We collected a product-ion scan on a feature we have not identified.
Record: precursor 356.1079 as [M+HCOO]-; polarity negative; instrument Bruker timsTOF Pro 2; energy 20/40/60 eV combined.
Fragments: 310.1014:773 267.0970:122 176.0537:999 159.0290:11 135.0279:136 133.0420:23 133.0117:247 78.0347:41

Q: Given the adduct [M+HCOO]-, what is the neutral mass? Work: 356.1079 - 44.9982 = 311.1097 Da.
Taking C17H17N3OS from the 40 candidates at 10 ppm (+1.5 ppm error, RDBE 11).
Proposed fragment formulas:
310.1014 C17H16N3OS-, loss of formic acid from the adduct (CH2O2)
176.0537 C10H10NS-, loss of C8H8N2O3
135.0279 C8H7S-, loss of C10H11N3O3
133.0117 C8H5S-, loss of C10H13N3O3
78.0347 C5H4N-, loss of C13H14N2O3S
Cleavage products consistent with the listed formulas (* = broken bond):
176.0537 *NC(C)c1csc2ccccc12
135.0279 *c1csc2ccccc12
133.0117 *c1csc2ccccc12
78.0347 *c1ccncc1
On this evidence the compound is 3-[1-(1-benzothiophen-3-yl)ethyl]-1-[(pyridin-4-yl)methyl]urea (C17H17N3OS), SMILES CC(NC(=O)NCc1ccncc1)c1csc2ccccc12.
